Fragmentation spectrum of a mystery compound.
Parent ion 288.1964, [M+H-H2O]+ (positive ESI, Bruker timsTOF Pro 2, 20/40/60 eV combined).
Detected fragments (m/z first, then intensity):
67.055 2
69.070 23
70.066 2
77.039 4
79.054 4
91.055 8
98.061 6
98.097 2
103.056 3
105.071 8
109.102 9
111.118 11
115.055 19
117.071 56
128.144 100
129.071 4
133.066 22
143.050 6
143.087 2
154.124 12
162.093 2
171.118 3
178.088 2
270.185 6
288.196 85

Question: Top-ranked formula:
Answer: C18H27NO3
Question: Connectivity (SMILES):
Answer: c1cccc2c1CC(O)(C(=O)NCC(C)(O)CCC(C)C)C2
